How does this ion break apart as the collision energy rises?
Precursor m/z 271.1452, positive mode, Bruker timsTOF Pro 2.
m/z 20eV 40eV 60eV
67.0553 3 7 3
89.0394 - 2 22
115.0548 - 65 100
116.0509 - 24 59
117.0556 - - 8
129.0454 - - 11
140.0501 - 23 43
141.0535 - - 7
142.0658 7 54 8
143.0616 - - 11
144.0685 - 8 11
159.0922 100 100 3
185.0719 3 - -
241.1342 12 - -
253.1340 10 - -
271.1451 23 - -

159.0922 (C10H11N2+) is most intense at low collision energy but is overtaken by 115.0548 (C9H7+) at high collision energy.
1. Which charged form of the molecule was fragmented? [M+H]+
2. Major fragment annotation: 241.1342 C15H17N2O+; 159.0922 C10H11N2+; 144.0685 C9H8N2+; 143.0616 C9H7N2+; 142.0658 C10H8N+; 140.0501 C10H6N+; 129.0454 C8H5N2+; 116.0509 C8H6N+
3. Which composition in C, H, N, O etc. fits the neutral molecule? C16H18N2O2
4. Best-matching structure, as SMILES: N#Cc1cccc(C2(NC(=O)CCC3CCO3)CC2)c1
